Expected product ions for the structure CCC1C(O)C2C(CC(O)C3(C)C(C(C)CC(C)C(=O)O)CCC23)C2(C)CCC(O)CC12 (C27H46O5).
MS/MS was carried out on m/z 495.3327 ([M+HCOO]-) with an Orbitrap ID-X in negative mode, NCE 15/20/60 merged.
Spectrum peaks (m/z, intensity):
w [<5%]: [431.315 [C27H43O4-],331.263 [C22H35O2-],293.247 [C19H33O2-]]
m [5-30%]: [385.309 [C26H41O2-]]
s [>30%]: [449.325 [C27H45O5-]]
